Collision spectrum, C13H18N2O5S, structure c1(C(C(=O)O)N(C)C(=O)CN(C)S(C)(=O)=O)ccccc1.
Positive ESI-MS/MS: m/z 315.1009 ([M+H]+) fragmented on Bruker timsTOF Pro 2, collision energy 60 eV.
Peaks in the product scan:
strong | 77.0393; 79.0548
medium | 78.9857; 107.0500; 120.0808; 122.0280
CCS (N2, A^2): 167.6
